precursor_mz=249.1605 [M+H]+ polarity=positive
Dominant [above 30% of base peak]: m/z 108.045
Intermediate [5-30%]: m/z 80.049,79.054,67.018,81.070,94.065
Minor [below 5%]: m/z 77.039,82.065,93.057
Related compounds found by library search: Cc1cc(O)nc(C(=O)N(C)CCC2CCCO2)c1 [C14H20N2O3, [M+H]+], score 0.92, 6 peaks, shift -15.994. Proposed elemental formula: C14H20N2O2. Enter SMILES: Cc1[nH]ccc1C(=O)N1CCOC2(CCCC2)C1. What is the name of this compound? 9-(2-methyl-1H-pyrrole-3-carbonyl)-6-oxa-9-azaspiro[4.5]decane. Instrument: Bruker timsTOF Pro 2. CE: 60 eV. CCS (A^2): 156.3.
